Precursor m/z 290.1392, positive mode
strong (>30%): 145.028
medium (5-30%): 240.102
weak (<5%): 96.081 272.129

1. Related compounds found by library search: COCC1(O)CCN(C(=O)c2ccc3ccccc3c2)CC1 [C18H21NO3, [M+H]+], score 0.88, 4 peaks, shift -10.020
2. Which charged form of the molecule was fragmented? [M+H]+
3. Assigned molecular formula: C16H19NO4
4. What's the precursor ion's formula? C16H20NO4+
5. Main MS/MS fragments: 240.102 C15H14NO2+, 145.028 C9H5O2+, 96.081 C6H10N+
6. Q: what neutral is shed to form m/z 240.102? CH6O2
7. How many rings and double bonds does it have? 8
8. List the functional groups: amide; alcohol; methoxy; benzene ring; piperidine; furan
9. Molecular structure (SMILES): COCC1(O)CCN(C(=O)c2coc3ccccc23)CC1
10. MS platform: Orbitrap ID-X
11. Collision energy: 30% (normalized)
